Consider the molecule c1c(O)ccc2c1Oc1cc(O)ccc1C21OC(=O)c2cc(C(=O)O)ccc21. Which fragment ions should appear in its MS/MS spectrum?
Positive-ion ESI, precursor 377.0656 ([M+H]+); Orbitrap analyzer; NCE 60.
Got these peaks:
BEGIN PEAKS
377.0660 <999>
333.0764 <495>
331.0606 <416>
315.0659 <197>
289.0869 <131>
287.0711 <467>
259.0760 <177>
231.0811 <248>
END PEAKS
